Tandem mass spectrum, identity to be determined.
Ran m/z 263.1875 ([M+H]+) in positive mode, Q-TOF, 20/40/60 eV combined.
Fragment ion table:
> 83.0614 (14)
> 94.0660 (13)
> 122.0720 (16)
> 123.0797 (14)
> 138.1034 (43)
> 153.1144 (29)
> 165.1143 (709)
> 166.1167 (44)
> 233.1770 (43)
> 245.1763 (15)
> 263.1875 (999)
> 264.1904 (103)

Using [M+H]+, the arithmetic 263.1875 - 1.0073 gives 262.1802 Da for M.
Searched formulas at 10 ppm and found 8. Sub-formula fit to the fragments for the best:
C11H23FN4O2 -1.1 ppm, 85%
C12H27N2O2P -3.0 ppm, 83%
C14H22N4O +3.3 ppm, 86%
Formula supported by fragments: C14H22N4O, +3.3 ppm, RDBE 6.
Key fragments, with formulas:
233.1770 C13H21N4+, loss of formaldehyde (CH2O)
165.1143 C8H13N4+, loss of C6H10O
138.1034 C7H12N3+, loss of C7H11NO
Observed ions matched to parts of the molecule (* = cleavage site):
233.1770 *CC1(*)CCN(c2nnc(CC)c(CC)n2)CC1
138.1034 *c1nnc(CC)c(CC)n1
Taken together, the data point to C(C)c1nnc(N2CCC3(CCO3)CC2)nc1CC (C14H22N4O).
